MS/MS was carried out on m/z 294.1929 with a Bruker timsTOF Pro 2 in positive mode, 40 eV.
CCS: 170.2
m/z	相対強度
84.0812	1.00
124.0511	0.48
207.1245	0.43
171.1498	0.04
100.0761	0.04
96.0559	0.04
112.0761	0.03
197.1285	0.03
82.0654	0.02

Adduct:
[M+H]+
Molecular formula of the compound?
C14H23N5O2
Which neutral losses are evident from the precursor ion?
C4H9NO (morpholine) to 207.1245
Are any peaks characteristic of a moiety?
100.0761 = methylene-morpholinium
Assigned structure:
Cn1nccc1NC(=O)N1CCCC1CN1CCOCC1
